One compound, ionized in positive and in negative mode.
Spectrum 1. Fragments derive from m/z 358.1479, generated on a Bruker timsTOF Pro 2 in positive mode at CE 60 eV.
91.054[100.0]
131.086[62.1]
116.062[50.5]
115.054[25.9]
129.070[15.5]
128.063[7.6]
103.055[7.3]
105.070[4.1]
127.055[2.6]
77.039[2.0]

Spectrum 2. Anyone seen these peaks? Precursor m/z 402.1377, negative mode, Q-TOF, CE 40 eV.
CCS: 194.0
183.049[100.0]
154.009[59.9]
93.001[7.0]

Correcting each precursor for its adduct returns 357.1406 from 358.1479 as [M+H]+, 357.1395 from 402.1377 as [M+HCOO]-.
Formula: C20H23NO3S
Fragments: from the [M+H]+ precursor, 131.086 C10H11+, 129.070 C10H9+, 116.062 C9H8+, 115.054 C9H7+, 91.054 C7H7+
Smiles: CCS(=O)(=O)c1cccc(CC(=O)NCc2ccc(C3CC3)cc2)c1
Name: N-[(4-cyclopropylphenyl)methyl]-2-[3-(ethanesulfonyl)phenyl]acetamide
